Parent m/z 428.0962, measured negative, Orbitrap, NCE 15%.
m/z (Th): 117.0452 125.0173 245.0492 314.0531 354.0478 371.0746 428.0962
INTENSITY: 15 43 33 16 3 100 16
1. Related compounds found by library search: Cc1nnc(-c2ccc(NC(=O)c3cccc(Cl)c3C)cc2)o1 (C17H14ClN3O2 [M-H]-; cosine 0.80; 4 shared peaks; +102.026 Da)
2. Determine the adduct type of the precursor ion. [M-H]-
3. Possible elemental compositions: C18H19N7O2S2 (-1.6 ppm), C26H12FN5O (+2.1 ppm), C20H14F3N5O3 (-3.3 ppm); 121 CHNOPSFCl formulas within 5 ppm
4. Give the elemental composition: C18H19N7O2S2
5. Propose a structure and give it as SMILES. c1(SCC(=O)NC(=O)NC)nnc(CSc2ccc(C)nn2)n1-c1ccccc1
